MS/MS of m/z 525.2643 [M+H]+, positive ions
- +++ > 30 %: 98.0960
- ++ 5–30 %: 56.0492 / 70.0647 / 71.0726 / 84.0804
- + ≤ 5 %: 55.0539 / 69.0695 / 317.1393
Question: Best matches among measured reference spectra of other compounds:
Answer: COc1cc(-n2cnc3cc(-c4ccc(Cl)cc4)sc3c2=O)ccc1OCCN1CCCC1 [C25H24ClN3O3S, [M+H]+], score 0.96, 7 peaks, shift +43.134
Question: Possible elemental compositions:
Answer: C27H36N6O3S (+0.1 ppm), C32H41FOS2 (-2.4 ppm), C20H38F5N4O4P (+3.7 ppm); 148 CHNOPSFCl formulas within 5 ppm
Question: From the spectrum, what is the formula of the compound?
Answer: C27H36N6O3S
Question: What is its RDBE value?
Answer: 13
Question: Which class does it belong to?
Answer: Benzenesulfonamides
Question: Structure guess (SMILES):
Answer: Cc1cnc(Nc2ccc(OCCN3CCCC3)cc2)nc1Nc1cccc(S(=O)(=O)NC(C)(C)C)c1
Question: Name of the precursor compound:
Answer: Fedratinib
Question: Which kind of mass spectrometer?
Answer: Orbitrap ID-X
Question: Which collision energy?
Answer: NCE 60
